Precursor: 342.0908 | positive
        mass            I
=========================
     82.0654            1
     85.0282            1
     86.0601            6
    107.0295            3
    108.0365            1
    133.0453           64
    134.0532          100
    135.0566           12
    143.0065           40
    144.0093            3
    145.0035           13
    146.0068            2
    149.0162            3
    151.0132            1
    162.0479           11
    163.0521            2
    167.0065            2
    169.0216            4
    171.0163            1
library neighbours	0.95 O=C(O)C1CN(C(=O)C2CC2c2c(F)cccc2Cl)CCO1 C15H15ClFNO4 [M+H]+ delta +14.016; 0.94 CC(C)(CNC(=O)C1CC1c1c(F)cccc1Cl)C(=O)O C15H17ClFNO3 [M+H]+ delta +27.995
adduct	[M+H]+
neutral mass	341.0830
formula	C16H17ClFNO4
fragments	169.0216 C9H7ClF+, 143.0065 C7H5ClF+, 134.0532 C9H7F+, 133.0453 C9H6F+, 107.0295 C7H4F+, 86.0601 C4H8NO+
groups	carboxylic acid; amide; benzene ring; morpholine; aryl fluoride; aryl chloride
smiles	O=C(O)CC1CN(C(=O)C2CC2c2c(F)cccc2Cl)CCO1
instrument	Bruker timsTOF Pro 2
collision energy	60 eV
ccs	172.1
